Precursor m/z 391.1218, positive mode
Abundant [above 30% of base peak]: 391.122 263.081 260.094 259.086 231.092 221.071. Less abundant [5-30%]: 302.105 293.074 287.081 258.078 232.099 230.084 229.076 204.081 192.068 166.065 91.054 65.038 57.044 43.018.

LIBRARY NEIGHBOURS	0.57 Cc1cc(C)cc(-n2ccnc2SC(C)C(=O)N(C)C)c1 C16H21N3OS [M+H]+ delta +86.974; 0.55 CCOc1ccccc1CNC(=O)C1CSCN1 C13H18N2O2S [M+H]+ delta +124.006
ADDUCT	[M+H]+
NEUTRAL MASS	390.1150
FORMULA	C21H18N4O2S
FRAGMENTS	263.081 C16H11N2O2+, 221.071 C14H9N2O+, 192.068 C13H8N2+, 91.054 C7H7+, 43.018 C2H3O+
SMILES	CNc1nc(C)c(-c2nc3ccccc3c(=O)n2-c2ccc(C(C)=O)cc2)s1
INSTRUMENT	Orbitrap ID-X, MSn scans merged into one pseudo-MS2
COLLISION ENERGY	stepped or merged NCE 20/40/45/60
